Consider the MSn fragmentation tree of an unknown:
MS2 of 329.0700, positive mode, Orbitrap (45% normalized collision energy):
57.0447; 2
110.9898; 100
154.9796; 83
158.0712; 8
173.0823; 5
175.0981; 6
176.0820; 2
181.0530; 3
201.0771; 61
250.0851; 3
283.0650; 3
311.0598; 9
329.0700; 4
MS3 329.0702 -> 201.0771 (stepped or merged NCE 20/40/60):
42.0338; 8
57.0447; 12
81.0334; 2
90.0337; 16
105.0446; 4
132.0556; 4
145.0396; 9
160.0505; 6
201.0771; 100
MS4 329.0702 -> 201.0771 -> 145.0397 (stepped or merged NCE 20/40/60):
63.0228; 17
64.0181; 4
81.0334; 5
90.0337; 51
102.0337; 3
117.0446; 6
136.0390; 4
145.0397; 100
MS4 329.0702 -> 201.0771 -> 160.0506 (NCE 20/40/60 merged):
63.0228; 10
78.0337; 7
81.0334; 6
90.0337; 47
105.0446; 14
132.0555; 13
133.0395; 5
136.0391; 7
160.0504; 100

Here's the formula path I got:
C15H13N4O3S+ -(C5H4O2S)-> C10H9N4O+ -(C2H4N2)-> C8H5N2O+
C15H13N4O3S+ -(C5H4O2S)-> C10H9N4O+ -(C2H3N)-> C8H6N3O+
Which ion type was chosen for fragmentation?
[M+H]+
What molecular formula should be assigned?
C15H12N4O3S
Elucidated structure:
Cc1nc(-c2cccc(NC(=O)c3ccc(C(=O)O)s3)c2)n[nH]1
